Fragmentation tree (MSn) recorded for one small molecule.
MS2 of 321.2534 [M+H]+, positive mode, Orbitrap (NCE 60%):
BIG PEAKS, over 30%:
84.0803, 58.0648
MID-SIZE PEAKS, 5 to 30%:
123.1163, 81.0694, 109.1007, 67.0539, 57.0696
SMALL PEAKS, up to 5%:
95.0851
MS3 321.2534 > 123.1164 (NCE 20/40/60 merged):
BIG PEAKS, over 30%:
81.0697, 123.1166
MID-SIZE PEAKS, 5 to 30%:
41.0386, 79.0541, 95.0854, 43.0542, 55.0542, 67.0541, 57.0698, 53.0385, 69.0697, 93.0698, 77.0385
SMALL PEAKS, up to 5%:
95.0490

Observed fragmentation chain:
C19H33N2O2+ -(C10H18N2O2)-> C9H15+
{"formula": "C19H32N2O2", "smiles": "CC1(C)CC(NC(=O)C2CC3CCCC(C2)C3=O)CC(C)(C)N1"}
